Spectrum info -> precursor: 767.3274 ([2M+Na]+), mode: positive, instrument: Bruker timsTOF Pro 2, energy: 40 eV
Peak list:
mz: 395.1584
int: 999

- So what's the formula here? C20H24N2O5
- Formula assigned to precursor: C40H48N4NaO10+
